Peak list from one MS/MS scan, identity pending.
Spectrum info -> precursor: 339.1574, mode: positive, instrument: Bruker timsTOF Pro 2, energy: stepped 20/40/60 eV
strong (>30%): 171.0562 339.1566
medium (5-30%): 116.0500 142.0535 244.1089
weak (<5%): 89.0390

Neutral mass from [M+H]+: 339.1574 - 1.0073 = 338.1501 Da.
Elemental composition C17H18N6O2 (+3.0 ppm, RDBE 12), picked from 54 formulas within 10 ppm.
Proposed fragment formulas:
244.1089 C13H14N3O2+, loss of C4H5N3
171.0562 C10H7N2O+, loss of C7H12N4O
142.0535 C9H6N2+, loss of C8H13N4O2
Annotated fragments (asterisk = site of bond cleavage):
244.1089 *C(CN(*)C(=O)c1ccn(-c2ccccc2)n1)OC
171.0562 *C(=O)c1ccn(-c2ccccc2)n1
142.0535 *c1ccn(-c2ccccc2)n1
Annotated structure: 5-[(2S,4R)-4-methoxy-1-(1-phenyl-1H-pyrazole-3-carbonyl)pyrrolidin-2-yl]-1H-1,2,4-triazole (C17H18N6O2), COC1CC(c2ncn[nH]2)N(C(=O)c2ccn(-c3ccccc3)n2)C1
